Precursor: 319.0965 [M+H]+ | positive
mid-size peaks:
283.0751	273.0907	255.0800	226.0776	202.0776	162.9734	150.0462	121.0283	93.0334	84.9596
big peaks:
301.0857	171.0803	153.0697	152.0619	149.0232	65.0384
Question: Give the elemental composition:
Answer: C20H14O4
Question: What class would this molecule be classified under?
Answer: Benzenoids > Benzene and substituted derivatives > Benzophenones
Question: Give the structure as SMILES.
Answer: O=C(O)c1ccccc1C(=O)c1ccc(O)c(-c2ccccc2)c1
Question: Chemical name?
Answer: Fendizoic acid
Question: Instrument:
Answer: Orbitrap ID-X, MSn scans merged into one pseudo-MS2
Question: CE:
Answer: NCE 15/20/40/60 merged
